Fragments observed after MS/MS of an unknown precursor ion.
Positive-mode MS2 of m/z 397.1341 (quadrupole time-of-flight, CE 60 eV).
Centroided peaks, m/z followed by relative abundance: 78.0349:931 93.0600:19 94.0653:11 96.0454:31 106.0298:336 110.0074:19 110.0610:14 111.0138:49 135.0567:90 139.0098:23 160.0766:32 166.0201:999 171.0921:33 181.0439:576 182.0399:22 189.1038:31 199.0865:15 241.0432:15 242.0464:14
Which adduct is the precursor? [M+H]+. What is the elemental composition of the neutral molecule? C20H20N4O3S. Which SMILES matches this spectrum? COc1cccc2sc(NC(=O)C3CCN(C(=O)c4ccccn4)CC3)nc12.
